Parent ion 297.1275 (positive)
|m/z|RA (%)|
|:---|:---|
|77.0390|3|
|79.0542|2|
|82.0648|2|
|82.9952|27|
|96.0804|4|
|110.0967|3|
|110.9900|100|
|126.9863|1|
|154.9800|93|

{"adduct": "[M+H]+", "formula": "C14H20N2O3S", "fragments": "154.9800 C6H3O3S+; 110.9900 C5H3OS+; 96.0804 C6H10N+; 82.9952 C4H3S+; 77.0390 C6H5+", "name": "5-{[3-(dimethylamino)-2,2-dimethylcyclobutyl]carbamoyl}thiophene-2-carboxylic acid", "smiles": "CN(C)C1CC(NC(=O)c2ccc(C(=O)O)s2)C1(C)C", "instrument": "Bruker timsTOF Pro 2", "collision_energy": "60 eV", "ccs": "172.2"}
